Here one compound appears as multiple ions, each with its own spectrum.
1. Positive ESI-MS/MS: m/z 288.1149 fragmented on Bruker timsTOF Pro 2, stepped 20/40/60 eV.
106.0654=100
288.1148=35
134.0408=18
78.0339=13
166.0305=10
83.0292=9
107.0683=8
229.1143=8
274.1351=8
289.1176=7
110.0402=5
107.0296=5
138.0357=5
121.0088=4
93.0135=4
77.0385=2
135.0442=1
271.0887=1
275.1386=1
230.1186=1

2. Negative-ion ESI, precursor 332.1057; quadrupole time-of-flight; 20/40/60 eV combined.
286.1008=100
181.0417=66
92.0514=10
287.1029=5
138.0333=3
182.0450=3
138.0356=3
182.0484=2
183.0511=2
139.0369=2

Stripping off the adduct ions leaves 287.1076 from 288.1149 as [M+H]+; 287.1075 from 332.1057 as [M+HCOO]-.
Question: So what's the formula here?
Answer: C15H14FN3O2
Question: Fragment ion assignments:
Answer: from the [M+HCOO]- precursor, 286.1008 C15H13FN3O2-, 181.0417 C8H6FN2O2-, 138.0356 C7H5FNO-
Question: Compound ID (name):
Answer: 5-fluoro-N1-[2-(pyridin-2-yl)ethyl]benzene-1,3-dicarboxamide
Question: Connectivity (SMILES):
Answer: NC(=O)c1cc(F)cc(C(=O)NCCc2ccccn2)c1
